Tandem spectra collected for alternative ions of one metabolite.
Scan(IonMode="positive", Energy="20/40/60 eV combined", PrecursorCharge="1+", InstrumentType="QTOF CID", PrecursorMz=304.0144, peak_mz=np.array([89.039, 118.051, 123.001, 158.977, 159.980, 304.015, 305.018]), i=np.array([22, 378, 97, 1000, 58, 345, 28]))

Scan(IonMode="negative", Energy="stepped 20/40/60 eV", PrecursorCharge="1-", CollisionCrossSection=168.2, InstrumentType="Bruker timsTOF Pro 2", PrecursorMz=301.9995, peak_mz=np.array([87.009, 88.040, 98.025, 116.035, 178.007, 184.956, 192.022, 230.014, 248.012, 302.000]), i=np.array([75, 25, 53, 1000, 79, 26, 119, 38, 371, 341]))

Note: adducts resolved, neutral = 303.0071 from 304.0144 as [M+H]+, 303.0068 from 301.9995 as [M-H]-.
{"formula": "C12H11Cl2NO4", "fragments": "from the [M-H]- precursor, 248.012 C12H7ClNO3-; 192.022 C10H7ClNO-; 178.007 C9H5ClNO-; 116.035 C4H6NO3-; 87.009 C3H3O3-", "smiles": "O=C(Cc1c(Cl)cccc1Cl)N1CC(O)(C(=O)O)C1"}
